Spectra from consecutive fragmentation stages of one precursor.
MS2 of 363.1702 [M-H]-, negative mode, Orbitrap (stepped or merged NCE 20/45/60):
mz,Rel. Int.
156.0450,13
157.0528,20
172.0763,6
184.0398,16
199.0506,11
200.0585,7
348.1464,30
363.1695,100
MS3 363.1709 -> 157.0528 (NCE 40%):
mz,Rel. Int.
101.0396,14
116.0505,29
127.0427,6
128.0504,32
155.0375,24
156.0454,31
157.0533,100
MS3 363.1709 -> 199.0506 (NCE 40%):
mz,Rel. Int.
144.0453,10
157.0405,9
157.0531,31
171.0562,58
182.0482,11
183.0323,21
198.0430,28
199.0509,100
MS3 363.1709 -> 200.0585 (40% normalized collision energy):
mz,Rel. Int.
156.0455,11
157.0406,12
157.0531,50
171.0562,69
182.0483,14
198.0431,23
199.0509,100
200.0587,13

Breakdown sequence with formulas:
C22H23N2O3- -(C12H16NO2)-> C10H7NO-
C22H23N2O3- -(C11H16O)-> C11H7N2O2-
C22H23N2O3- -(C11H15O)-> C11H8N2O2-
1. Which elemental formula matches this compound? C22H24N2O3
2. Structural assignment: CCOc1ccccc1CCNC(=O)C=Cc1c[nH]c2c(OC)cccc12
